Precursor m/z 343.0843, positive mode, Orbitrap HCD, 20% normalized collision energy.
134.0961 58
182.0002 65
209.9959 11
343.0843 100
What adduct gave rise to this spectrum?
[M+H]+
Monoisotopic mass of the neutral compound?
342.0771
Suggest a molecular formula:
C18H15ClN2O3
Fragment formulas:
209.9959 C9H5ClNO3+, 182.0002 C8H5ClNO2+, 134.0961 C9H12N+
Structure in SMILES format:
O=C(Cn1c(=O)oc2ccc(Cl)cc21)N1CCc2ccccc2C1
